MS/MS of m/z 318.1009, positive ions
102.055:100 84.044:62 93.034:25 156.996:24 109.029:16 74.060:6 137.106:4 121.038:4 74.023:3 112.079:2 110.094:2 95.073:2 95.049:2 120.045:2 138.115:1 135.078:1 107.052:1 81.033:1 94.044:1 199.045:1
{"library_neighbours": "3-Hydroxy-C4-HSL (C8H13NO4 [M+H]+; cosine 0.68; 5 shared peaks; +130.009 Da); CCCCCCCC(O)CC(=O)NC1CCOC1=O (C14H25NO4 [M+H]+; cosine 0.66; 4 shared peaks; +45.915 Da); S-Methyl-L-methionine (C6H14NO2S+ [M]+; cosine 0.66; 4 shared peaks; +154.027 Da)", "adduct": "[M+H]+", "candidate_formulas": "C13H19NO6S (+1.0 ppm), C10H17F2NO8 (+4.4 ppm), C9H10F3N9O (-7.6 ppm), C13H20ClN3O2S (-9.0 ppm), C10H23NO6S2 (-9.6 ppm); 55 CHNOPSFCl formulas within 10 ppm", "formula": "C13H19NO6S", "fragments": "156.996 C6H5O3S+; 102.055 C4H8NO2+; 93.034 C6H5O+; 84.044 C4H6NO+; 74.060 C3H8NO+; 74.023 C2H4NO2+", "smiles": "CC(C)Oc1ccc(S(=O)(=O)NC(C(=O)O)C(C)O)cc1", "name": "(2S,3S)-3-hydroxy-2-[4-(propan-2-yloxy)benzenesulfonamido]butanoic acid", "instrument": "Bruker timsTOF Pro 2", "collision_energy": "40 eV", "ccs": "179.2"}
